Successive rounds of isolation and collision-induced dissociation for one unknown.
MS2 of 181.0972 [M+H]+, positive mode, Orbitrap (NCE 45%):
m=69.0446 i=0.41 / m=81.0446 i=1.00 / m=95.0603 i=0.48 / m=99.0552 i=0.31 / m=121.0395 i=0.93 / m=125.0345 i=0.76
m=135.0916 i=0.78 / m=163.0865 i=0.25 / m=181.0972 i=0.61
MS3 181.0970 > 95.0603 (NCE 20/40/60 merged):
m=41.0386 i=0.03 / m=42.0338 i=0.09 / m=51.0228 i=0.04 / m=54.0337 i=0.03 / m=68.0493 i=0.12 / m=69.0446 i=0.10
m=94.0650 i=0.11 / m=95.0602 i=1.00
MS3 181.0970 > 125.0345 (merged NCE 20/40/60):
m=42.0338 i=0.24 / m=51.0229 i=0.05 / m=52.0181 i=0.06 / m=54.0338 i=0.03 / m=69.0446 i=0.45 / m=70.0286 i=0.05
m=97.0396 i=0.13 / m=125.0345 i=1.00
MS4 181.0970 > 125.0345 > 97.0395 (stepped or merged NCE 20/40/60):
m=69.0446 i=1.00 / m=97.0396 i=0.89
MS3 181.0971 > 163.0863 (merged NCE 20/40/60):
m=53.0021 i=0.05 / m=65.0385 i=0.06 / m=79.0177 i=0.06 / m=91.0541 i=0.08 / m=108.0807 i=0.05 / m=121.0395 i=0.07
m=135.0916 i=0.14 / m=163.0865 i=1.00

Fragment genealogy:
C9H13N2O2+ -(C4H6O2)-> C5H7N2+
C9H13N2O2+ -(C4H8)-> C5H5N2O2+ -(CO)-> C4H5N2O+
C9H13N2O2+ -(H2O)-> C9H11N2O+
{"formula": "C9H12N2O2", "smiles": "CC1CCn2ncc(C(=O)O)c2C1"}
